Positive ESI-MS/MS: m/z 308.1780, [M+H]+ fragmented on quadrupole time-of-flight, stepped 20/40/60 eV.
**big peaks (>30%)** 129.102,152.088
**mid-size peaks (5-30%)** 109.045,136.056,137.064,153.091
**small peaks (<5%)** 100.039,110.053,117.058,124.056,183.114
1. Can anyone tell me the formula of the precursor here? C16H23FN3O2+
2. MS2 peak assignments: 152.088 C9H11FN+; 137.064 C8H8FN+; 136.056 C8H7FN+; 129.102 C6H13N2O+; 117.058 C8H7N+; 110.053 C7H7F+; 109.045 C7H6F+; 100.039 C4H6NO2+
3. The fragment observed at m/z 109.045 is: C7H6F+
4. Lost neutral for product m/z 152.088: C7H12N2O2
5. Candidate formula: C16H22FN3O2
6. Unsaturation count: 7
7. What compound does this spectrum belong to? N-[(cyclopropylcarbamoyl)methyl]-2-[(4-fluoro-3-methylphenyl)amino]-N-methylpropanamide
8. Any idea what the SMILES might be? CC(Nc1ccc(F)c(C)c1)C(=O)N(C)CC(=O)NC1CC1
